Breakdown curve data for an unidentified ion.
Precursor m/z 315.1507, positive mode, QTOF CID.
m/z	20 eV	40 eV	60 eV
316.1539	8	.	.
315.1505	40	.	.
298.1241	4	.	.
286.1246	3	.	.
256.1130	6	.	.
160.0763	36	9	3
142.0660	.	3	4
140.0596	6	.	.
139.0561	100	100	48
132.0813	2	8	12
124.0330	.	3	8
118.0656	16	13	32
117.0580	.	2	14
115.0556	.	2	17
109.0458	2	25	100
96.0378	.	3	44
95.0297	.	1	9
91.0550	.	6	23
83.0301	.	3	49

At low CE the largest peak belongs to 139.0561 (C8H8FO+); by high CE, 109.0458 (C7H6F+) is largest.
Anyone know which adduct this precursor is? [M+H]+
For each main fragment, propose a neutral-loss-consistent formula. 139.0561 C8H8FO+, 132.0813 C9H10N+, 118.0656 C8H8N+, 109.0458 C7H6F+, 96.0378 C6H5F+, 83.0301 C5H4F+
Chemical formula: C18H19FN2O2
Proposed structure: COc1ccc(F)c(CNCC2CC(=O)Nc3ccccc32)c1
What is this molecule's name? 4-({[(2-fluoro-5-methoxyphenyl)methyl]amino}methyl)-1,2,3,4-tetrahydroquinolin-2-one
